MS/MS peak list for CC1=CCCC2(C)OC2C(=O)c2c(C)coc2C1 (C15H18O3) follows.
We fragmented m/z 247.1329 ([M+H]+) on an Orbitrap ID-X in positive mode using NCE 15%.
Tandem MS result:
81.070	109
107.085	189
123.044	475
139.039	999
201.127	156
211.112	110
229.122	478
247.133	321
